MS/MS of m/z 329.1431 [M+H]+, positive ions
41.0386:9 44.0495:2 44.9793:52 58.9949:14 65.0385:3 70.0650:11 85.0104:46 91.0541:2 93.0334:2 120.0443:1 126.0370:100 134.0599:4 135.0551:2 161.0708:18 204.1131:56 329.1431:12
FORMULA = C17H20N4OS
PRECURSOR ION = C17H21N4OS+
FRAGMENTS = 204.1131 C11H14N3O+, 161.0708 C9H9N2O+, 126.0370 C6H8NS+
SMILES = Cc1nc(C)c(CN2CCN(c3nc4ccccc4o3)CC2)s1
INSTRUMENT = Orbitrap ID-X, MSn scans merged into one pseudo-MS2
COLLISION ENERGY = NCE 15/20/40/60 merged
